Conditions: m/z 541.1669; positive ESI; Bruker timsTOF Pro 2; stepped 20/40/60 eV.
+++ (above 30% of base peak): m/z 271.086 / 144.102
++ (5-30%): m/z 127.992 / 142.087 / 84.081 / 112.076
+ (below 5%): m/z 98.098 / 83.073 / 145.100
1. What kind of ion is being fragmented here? [2M+H]+
2. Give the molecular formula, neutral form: C10H14N4O3S
3. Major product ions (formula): 271.086 C10H15N4O3S+; 144.102 C7H14NO2+; 127.992 C3H2N3OS+; 112.076 C6H10NO+; 84.081 C5H10N+
4. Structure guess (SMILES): COC(=O)C1(C)CCN(C(=O)Nc2nncs2)C1
